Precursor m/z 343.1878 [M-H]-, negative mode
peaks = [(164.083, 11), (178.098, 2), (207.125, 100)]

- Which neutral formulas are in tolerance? C17H24N6O2 (-2.9 ppm), C18H33O2PS (+3.5 ppm), C11H30Cl2N8 (-5.7 ppm); 37 CHNOPSFCl formulas within 10 ppm
- Formula: C17H24N6O2
- For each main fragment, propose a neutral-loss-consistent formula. 207.125 C10H15N4O-, 164.083 C8H10N3O-
- Proposed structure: Cc1c(CC(=O)N2CCC(c3cc(O)nc(N(C)C)n3)C2)cnn1C
- Which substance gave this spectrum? 2-(1,5-dimethyl-1H-pyrazol-4-yl)-1-{3-[2-(dimethylamino)-6-hydroxypyrimidin-4-yl]pyrrolidin-1-yl}ethan-1-one
- MS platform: Bruker timsTOF Pro 2
- CE: 40 eV
- CCS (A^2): 193.6
